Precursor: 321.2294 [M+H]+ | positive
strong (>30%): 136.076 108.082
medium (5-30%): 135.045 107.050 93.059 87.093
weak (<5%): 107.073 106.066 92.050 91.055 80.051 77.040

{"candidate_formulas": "C10H28N10S (+0.7 ppm), C14H29FN4O3 (-0.8 ppm), C17H28N4O2 (+2.8 ppm), C14H32N4O2S (-7.7 ppm), C12H26F2N8 (-8.5 ppm); 12 CHNOPSFCl formulas within 10 ppm", "formula": "C17H28N4O2", "name": "4-tert-butyl-N-[(4,6-dimethyl-2-oxo-1,2-dihydropyridin-3-yl)methyl]piperazine-1-carboxamide", "smiles": "Cc1cc(C)c(CNC(=O)N2CCN(C(C)(C)C)CC2)c(=O)[nH]1", "instrument": "Bruker timsTOF Pro 2", "collision_energy": "60 eV", "ccs": "183.5"}
